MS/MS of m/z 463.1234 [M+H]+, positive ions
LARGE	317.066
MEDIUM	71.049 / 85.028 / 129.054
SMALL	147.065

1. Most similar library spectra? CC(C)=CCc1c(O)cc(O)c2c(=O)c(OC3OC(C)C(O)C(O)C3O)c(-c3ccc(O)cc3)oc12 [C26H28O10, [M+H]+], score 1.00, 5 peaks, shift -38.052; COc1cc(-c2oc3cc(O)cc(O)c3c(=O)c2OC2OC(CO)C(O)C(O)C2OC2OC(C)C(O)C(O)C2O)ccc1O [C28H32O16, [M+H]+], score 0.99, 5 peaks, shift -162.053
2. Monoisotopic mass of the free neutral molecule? 462.1162
3. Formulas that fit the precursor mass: C22H22O11 (-0.2 ppm), C14H17F3N10O3S (+0.7 ppm), C20H22ClF3N2O5 (-1.8 ppm), C17H25ClFN6O2PS (-1.9 ppm), C16H31O9PS2 (+3.1 ppm); 181 CHNOPSFCl formulas within 5 ppm
4. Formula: C22H22O11
5. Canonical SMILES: COc1cc(O)c2c(=O)c(OC3OC(C)C(O)C(O)C3O)c(-c3ccc(O)cc3)oc2c1O
6. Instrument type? Orbitrap ID-X
7. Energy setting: NCE 15
